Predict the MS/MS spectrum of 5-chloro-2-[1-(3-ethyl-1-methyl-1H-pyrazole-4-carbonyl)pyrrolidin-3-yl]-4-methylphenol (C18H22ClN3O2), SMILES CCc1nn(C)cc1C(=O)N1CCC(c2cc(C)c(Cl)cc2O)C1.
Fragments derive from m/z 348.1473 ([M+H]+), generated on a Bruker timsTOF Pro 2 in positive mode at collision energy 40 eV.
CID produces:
82.029:6[C4H4NO+] 109.076:5[C6H9N2+] 121.065:3[C8H9O+] 131.086:3[C10H11+] 137.071:100[C7H9N2O+] 139.031:3[C8H8Cl+] 155.026:5[C8H8ClO+] 159.080:6[C11H11O+] 160.089:13 195.057:3[C11H12ClO+] 221.037:7[C12H10ClO2+]
Collision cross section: 187.5
